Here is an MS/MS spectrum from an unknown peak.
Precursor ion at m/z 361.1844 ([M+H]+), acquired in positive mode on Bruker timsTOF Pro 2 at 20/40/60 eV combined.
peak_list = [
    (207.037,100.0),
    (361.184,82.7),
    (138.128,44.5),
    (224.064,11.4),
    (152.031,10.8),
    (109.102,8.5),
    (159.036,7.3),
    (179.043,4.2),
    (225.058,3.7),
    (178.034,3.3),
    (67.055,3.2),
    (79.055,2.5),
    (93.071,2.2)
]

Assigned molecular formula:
C19H22F2N4O
Top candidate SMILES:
O=C(NC1CCC2CNCCC2C1)c1ccn(-c2ccc(F)cc2F)n1
